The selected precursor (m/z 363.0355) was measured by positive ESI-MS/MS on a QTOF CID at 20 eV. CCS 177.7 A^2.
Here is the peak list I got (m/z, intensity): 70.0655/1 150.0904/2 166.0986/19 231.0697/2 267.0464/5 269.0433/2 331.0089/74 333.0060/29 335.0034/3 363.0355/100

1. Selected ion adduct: [M+H]+
2. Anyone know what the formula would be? C12H15ClN4O3S2
3. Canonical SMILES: COCc1nc2n(n1)CCCC2NS(=O)(=O)c1ccc(Cl)s1
